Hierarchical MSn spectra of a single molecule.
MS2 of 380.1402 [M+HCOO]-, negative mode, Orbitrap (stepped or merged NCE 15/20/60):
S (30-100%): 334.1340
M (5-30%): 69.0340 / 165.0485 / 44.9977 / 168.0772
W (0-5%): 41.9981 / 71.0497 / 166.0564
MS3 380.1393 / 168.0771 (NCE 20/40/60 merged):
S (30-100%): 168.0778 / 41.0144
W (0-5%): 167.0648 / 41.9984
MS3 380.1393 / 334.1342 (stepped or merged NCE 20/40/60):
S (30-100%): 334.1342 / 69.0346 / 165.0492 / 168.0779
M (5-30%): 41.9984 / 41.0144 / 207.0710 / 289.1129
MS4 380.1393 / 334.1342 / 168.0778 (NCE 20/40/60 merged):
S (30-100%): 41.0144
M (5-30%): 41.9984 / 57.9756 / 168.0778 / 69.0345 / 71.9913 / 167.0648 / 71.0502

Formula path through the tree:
C16H22N5O4S-, minus CH2O2 gives C15H20N5O2S-
1. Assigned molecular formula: C15H21N5O2S
2. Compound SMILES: NC(=O)C1(O)CCN(c2nn3cc(C4CCCC4)nc3s2)CC1
